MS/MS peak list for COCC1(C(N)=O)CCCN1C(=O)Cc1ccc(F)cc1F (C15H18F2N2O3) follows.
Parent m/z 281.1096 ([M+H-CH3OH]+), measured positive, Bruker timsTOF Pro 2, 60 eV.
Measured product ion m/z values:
HIGH | 127.036
MID | 82.065, 101.019, 107.029
LOW | 77.037, 84.080, 110.060, 188.087, 188.092
